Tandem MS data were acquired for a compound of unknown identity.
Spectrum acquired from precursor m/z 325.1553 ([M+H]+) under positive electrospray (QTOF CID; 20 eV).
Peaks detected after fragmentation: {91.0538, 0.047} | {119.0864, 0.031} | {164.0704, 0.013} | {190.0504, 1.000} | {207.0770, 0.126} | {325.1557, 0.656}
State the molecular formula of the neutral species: C19H20N2O3. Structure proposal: CC(CNC(=O)c1ccc2c(c1)C(=O)NCCO2)c1ccccc1.
